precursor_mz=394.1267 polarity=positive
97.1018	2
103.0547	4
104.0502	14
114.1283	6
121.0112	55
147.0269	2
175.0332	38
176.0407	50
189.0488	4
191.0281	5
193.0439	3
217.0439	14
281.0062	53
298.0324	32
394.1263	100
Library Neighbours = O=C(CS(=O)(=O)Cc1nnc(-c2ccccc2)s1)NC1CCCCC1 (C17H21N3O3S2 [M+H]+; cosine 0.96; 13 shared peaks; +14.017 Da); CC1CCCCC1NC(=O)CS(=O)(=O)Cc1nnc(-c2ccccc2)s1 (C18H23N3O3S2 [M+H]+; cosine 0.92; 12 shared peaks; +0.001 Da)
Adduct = [M+H]+
Formula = C18H23N3O3S2
Groups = amide, sulfone, benzene ring
Smiles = CC1CCC(NC(=O)CS(=O)(=O)Cc2nnc(-c3ccccc3)s2)CC1
Instrument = Bruker timsTOF Pro 2
Collision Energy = 20/40/60 eV combined
Ccs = 195.5
